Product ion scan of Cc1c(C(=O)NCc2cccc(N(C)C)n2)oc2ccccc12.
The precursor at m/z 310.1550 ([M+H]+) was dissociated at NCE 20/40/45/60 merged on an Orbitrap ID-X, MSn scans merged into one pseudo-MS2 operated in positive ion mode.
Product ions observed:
51.0229 11
94.0650 40
95.0491 33
103.0541 35
106.0650 31
135.0916 43
159.0440 69
310.1552 100
